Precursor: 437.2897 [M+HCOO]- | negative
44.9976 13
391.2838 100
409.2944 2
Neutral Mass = 392.2927
Formula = C24H40O4
Fragments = 391.2838 C24H39O4-, 44.9976 CHO2-
Class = Steroids and steroid derivatives / Bile acids, alcohols and derivatives
Np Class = Terpenoids; Steroids; Cholane steroids
Name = Hyodeoxycholic acid
Smiles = C(C)(CCC(=O)O)C1CCC2C3CC(O)C4CC(O)CCC4(C)C3CCC12C
Reported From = Mus musculus, Ginkgo biloba
Instrument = Orbitrap ID-X
Collision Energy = NCE 20%
